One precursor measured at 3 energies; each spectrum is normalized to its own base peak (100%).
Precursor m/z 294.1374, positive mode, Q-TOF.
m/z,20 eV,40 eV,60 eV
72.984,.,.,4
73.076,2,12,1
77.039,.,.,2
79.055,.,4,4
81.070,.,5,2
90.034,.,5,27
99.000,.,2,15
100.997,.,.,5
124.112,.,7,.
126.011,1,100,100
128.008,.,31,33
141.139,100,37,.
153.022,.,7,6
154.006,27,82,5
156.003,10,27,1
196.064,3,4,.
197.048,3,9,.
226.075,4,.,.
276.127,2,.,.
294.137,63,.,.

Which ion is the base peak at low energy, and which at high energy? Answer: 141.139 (C8H17N2+) and 126.011 (C6H5ClN+), respectively.
1. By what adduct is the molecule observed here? [M+H]+
2. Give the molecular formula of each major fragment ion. 154.006 C7H5ClNO+; 141.139 C8H17N2+; 126.011 C6H5ClN+; 90.034 C6H4N+; 73.076 C3H9N2+
3. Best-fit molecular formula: C15H20ClN3O
4. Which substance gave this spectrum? 2-(5-chloropyridin-2-yl)-1-{5,8-diazaspiro[3.6]decan-5-yl}ethan-1-one
5. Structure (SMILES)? O=C(Cc1ccc(Cl)cn1)N1CCNCCC12CCC2
